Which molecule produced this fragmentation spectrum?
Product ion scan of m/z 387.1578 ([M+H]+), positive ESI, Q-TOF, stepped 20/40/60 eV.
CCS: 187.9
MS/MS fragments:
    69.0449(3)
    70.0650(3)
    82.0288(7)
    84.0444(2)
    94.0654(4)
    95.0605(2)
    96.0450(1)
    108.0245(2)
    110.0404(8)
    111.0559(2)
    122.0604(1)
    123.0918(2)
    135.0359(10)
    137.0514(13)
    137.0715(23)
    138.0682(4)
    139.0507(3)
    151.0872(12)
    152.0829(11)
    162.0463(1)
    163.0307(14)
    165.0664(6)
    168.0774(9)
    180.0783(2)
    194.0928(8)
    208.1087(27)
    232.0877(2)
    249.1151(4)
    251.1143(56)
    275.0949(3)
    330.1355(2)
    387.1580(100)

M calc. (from [M+H]+): 387.1578 - 1.0073 = 386.1505 Da
115 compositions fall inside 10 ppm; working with C18H19FN6O3 (+0.7 ppm; RDBE 12).
Major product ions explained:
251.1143 C11H15N4O3+, loss of C7H5FN2
194.0928 C9H12N3O2+, loss of C9H8FN3O
163.0307 C8H4FN2O+, loss of C10H16N4O2
137.0514 C7H6FN2+, loss of C11H14N4O3
135.0359 C7H4FN2+, loss of C11H16N4O3
Assigned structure n1(C)c(N2CCC(NC(=O)c3ncc4c(F)cccn34)C2)cc(=O)n(C)c1=O; molecular formula C18H19FN6O3.
